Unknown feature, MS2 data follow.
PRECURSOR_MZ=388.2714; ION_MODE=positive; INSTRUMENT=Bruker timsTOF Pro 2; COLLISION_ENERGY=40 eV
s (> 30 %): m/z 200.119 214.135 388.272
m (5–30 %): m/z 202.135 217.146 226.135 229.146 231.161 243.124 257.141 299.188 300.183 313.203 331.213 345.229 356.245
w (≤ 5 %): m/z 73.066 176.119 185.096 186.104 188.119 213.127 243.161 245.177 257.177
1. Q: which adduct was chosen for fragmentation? [M+H]+
2. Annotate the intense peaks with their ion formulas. 300.183 C16H22N5O+, 299.188 C17H23N4O+, 257.141 C14H17N4O+, 214.135 C13H16N3+, 200.119 C12H14N3+
3. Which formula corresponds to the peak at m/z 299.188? C17H23N4O+
4. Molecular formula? C21H33N5O2
5. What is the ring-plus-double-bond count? 8
6. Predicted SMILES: COC(C)(C)CC(=O)N1CC2(CN(C)CC2c2ccnc(N3CCCC3)n2)C1
